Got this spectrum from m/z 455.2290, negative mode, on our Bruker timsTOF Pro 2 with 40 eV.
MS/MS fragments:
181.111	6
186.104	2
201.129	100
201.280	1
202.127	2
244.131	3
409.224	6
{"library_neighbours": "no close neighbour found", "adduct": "[M+HCOO]-", "candidate_formulas": "C21H32F2N4S (-1.9 ppm), C23H30N4O3 (-2.4 ppm), C21H35N2O4P (-6.5 ppm); 67 CHNOPSFCl formulas within 10 ppm", "formula": "C23H30N4O3", "precursor_ion": "C24H31N4O5-", "fragments": "409.224 C23H29N4O3-, 201.129 C14H17O-, 181.111 C8H13N4O-", "neutral_losses": "CH2O2 (formic acid from the adduct) to 409.224", "smiles": "C1C(NC(=O)C2CC23CCOc2ccc(C(C)C)cc23)CCc2nc(COC)nn21"}
